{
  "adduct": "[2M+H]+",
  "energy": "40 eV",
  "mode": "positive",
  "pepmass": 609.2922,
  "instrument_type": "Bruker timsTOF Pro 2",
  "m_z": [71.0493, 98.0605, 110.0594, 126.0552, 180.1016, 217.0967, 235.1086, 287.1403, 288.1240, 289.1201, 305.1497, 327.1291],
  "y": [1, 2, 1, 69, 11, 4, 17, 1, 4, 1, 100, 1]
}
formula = C16H20N2O4
fragments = 305.1497 C16H21N2O4+; 235.1086 C12H15N2O3+; 126.0552 C6H8NO2+
groups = amide; lactam; benzene ring
smiles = O=C1CC(C(=O)Nc2ccccc2OC2CCOC2)CCN1
